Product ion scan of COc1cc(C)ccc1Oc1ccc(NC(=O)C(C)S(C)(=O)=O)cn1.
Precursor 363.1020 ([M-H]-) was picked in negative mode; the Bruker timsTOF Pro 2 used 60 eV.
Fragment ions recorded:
1) pk 78.9868 100 CH3O2S-
2) pk 91.9944 56 C2H4O2S-
3) pk 63.9631 35 O2S-
4) pk 107.0178 22 C3H7O2S-
5) pk 73.9835 14 C2H2OS-
6) pk 108.0315 5
CCS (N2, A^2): 194.6
